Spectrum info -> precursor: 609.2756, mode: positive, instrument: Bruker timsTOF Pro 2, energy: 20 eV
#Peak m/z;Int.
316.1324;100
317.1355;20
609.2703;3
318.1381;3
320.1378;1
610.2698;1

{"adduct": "[2M+Na]+", "neutral_mass": "293.1427", "formula": "C16H20FNO3"}
